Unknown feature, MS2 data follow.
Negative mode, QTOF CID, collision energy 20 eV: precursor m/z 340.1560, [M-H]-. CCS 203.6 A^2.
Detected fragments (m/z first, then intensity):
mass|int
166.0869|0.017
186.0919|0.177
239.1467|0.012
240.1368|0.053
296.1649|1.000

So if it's [M-H]-, the molecule itself is 340.1560 + 1.0073 = 341.1633 Da.
Even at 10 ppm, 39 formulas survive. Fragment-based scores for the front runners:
C13H23N7O2S -0.3 ppm, 100%
C20H23NO4 +1.7 ppm, 100%
C17H24FNO5 -1.7 ppm, 100%
C10H21F2N7O4 +2.8 ppm, 100%
C15H24ClN5O2 +4.2 ppm, 100%
No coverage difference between C20H23NO4 and C13H23N7O2S was observed; formula = C20H23NO4 (+1.7 ppm, RDBE 10).
Fragment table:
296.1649 C19H22NO2-, loss of carbon dioxide (CO2)
186.0919 C12H12NO-, loss of C8H10O3
These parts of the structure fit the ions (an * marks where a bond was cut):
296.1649 *C1(c2ccccc2)CCN(C(=O)c2oc(CC)cc2C)CC1
Our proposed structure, CCc1cc(C)c(C(=O)N2CCC(C(=O)O)(c3ccccc3)CC2)o1, matches the formula C20H23NO4.
